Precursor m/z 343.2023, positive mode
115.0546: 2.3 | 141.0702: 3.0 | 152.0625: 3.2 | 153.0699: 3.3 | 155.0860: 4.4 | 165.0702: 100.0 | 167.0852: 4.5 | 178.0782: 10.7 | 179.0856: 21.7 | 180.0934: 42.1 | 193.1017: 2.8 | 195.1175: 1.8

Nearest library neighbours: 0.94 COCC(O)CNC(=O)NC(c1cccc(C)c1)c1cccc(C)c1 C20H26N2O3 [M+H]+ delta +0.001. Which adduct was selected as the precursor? [M+H]+. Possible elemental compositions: C13H26N8OS (0.0 ppm), C20H26N2O3 (+2.0 ppm), C20H29ClF2 (+7.1 ppm); 40 CHNOPSFCl formulas within 10 ppm. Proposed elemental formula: C20H26N2O3. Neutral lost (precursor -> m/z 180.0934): C6H15N2O3. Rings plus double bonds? 9. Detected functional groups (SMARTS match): alcohol, methoxy, urea, benzene ring. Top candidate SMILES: COCC(O)CNC(=O)NC(c1ccccc1C)c1ccccc1C. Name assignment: 1-[bis(2-methylphenyl)methyl]-3-[(2R)-2-hydroxy-3-methoxypropyl]urea. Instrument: Bruker timsTOF Pro 2. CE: 60 eV. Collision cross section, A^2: 184.7.
